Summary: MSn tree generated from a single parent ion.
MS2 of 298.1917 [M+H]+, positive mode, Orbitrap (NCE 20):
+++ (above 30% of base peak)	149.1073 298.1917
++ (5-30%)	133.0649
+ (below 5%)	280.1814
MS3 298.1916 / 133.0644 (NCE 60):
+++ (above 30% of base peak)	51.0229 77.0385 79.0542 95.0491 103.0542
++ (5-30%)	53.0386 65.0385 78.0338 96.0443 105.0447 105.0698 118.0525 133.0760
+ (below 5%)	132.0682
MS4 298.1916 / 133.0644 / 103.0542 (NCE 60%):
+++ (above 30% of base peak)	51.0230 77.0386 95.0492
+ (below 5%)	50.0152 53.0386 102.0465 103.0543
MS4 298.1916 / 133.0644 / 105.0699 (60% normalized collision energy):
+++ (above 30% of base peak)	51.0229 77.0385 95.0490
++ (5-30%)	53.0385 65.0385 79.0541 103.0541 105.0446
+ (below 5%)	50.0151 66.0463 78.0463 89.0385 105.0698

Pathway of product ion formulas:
C18H24N3O+, minus C9H15N3 gives C9H9O+, minus CH2O gives C8H7+
C18H24N3O+, minus C9H15N3 gives C9H9O+, minus CO gives C8H9+
formula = C18H23N3O
smiles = Cc1ccc(C)c(C(=O)NCC2CCCn3cc(C)nc32)c1
